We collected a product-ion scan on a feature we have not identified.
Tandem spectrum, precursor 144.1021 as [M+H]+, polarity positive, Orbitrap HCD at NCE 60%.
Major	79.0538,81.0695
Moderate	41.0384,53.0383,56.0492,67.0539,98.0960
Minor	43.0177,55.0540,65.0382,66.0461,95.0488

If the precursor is [M+H]+, then M = 144.1021 - 1.0073 = 143.0948 Da.
C7H13NO2 (+1.4 ppm, RDBE 2) is the single formula within the 5 ppm limit.
What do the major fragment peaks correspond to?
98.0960 C6H12N+, loss of formic acid (or H2O + CO) (CH2O2)
81.0695 C6H9+, loss of CH5NO2
79.0538 C6H7+, loss of CH7NO2
56.0492 C3H6N+, loss of C4H8O2
53.0383 C4H5+, loss of C3H9NO2
Identification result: Cyclopentylglycine (C7H13NO2) with SMILES NC(C(=O)O)C1CCCC1.
